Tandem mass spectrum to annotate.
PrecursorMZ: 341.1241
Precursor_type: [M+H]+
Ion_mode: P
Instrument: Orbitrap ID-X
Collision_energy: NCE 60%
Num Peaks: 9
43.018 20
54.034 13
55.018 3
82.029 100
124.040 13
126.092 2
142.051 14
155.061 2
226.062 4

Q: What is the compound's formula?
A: C17H16N4O4
Q: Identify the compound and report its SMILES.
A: Cc1noc(C)c1C(=O)Nc1cccc(-n2ncc(C(=O)O)c2C)c1
